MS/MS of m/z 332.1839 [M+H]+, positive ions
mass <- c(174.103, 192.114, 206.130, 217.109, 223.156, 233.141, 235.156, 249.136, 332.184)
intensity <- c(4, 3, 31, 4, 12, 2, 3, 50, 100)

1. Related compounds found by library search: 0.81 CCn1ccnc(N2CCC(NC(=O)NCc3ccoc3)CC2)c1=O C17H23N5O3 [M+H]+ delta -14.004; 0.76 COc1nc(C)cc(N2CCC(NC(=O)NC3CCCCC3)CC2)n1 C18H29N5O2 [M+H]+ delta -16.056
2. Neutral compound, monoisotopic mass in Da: 331.1757
3. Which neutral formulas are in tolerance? C15H21N7O2 (+2.9 ppm), C9H23F2N7O4 (-4.0 ppm), C15H29N3OS2 (+4.3 ppm), C17H27F2NOS (-4.6 ppm), C8H26FN9S2 (+8.9 ppm); 32 CHNOPSFCl formulas within 10 ppm
4. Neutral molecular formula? C15H21N7O2
5. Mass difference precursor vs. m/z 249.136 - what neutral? C3H5N3
6. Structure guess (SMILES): COC1CC(CNC(=O)c2cnnn2C)N(c2cc(C)ncn2)C1
7. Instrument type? Bruker timsTOF Pro 2
8. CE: 20 eV
9. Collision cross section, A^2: 180.9
